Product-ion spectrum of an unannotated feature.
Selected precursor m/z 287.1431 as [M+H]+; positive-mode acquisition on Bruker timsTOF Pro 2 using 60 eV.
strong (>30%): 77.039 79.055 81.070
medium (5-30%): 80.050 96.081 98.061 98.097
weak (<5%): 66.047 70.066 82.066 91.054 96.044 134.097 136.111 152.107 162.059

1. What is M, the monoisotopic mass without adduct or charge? 286.1351
2. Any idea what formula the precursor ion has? C13H23N2O3S+
3. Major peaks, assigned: 98.097 C6H12N+, 96.081 C6H10N+, 81.070 C6H9+, 79.055 C6H7+, 77.039 C6H5+
4. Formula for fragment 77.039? C6H5+
5. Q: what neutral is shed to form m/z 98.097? C7H11NO3S
6. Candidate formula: C13H22N2O3S
7. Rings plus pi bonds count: 4
8. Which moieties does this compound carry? amide, sulfonamide, piperidine
9. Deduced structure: C1CC1C1CC1C(=O)N1CCCC(CS(N)(=O)=O)C1
